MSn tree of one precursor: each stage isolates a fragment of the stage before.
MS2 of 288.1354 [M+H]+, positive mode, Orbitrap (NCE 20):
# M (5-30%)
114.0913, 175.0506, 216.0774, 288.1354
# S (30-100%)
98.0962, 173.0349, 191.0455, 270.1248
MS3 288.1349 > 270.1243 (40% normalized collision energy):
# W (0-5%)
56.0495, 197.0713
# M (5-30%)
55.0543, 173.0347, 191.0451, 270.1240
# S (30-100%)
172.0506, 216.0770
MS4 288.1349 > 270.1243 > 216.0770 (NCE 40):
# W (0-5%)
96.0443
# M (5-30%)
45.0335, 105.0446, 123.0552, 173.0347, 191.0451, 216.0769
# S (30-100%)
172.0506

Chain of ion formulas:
C15H18N3O3+ -(H2O)-> C15H16N3O2+ -(C4H6)-> C11H10N3O2+
FORMULA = C15H17N3O3
SMILES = O=C(c1cnc2ccccn2c1=O)N(CCO)C1CCC1
